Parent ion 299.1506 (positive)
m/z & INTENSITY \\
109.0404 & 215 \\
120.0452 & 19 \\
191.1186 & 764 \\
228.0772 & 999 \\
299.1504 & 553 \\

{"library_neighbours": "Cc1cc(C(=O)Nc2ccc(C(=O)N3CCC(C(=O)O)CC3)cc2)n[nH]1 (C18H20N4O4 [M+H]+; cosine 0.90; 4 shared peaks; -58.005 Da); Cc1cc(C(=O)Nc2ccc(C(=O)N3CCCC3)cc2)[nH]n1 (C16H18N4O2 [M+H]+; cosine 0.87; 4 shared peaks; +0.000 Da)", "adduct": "[M+H]+", "candidate_formulas": "C9H18N10S (-1.1 ppm), C16H18N4O2 (+1.2 ppm), C16H26OS2 (+2.7 ppm), C13H24F2O3S (+6.4 ppm), C12H24ClFN2O3 (-8.8 ppm); 27 CHNOPSFCl formulas within 10 ppm", "formula": "C16H18N4O2", "rdbe": "10", "smiles": "Cc1cc(C(=O)Nc2cccc(C(=O)N3CCCC3)c2)[nH]n1", "instrument": "Bruker timsTOF Pro 2", "collision_energy": "20 eV", "ccs": "175.3"}
